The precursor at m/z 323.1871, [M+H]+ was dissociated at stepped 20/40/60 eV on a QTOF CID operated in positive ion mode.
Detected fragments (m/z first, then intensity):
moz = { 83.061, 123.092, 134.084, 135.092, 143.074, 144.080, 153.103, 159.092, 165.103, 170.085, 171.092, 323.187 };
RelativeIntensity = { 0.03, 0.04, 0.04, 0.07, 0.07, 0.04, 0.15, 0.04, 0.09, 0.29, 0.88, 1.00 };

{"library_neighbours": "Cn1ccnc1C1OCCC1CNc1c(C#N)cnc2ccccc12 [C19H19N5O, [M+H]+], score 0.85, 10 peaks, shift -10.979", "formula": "C19H22N4O", "fragments": "171.092 C11H11N2+; 170.085 C11H10N2+; 153.103 C8H13N2O+", "smiles": "Cc1cc(NCC2CCOC2c2nccn2C)c2ccccc2n1"}
